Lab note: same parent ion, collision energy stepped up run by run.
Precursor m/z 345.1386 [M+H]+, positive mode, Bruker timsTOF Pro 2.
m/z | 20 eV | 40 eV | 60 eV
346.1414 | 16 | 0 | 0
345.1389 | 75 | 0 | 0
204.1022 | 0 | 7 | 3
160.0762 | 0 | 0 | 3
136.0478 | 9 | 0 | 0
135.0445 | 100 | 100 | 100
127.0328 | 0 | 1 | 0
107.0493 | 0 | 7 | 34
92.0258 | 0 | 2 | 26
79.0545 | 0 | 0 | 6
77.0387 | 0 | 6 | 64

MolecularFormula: C17H20N4O2S
Resolved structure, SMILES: COc1ccc(C(=O)N2CCN(c3nc(C4CC4)ns3)CC2)cc1
